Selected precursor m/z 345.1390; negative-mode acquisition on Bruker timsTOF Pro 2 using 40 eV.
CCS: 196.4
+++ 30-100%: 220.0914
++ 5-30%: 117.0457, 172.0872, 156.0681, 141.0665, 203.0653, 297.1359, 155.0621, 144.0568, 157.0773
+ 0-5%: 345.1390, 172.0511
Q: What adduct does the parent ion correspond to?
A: [M-H]-
Q: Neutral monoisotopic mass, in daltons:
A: 346.1463
Q: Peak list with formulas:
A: 220.0914 C11H14N3S-; 203.0653 C11H11N2S-; 172.0872 C10H10N3-; 141.0665 C6H9N2O2-; 117.0457 C7H5N2-
Q: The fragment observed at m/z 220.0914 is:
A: C11H14N3S-
Q: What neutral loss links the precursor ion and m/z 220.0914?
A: C6H7NO2
Q: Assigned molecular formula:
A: C17H22N4O2S
Q: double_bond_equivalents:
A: 9
Q: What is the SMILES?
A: O=C(CN1CCCC1=O)NC(CCSC)c1nc2ccccc2[nH]1
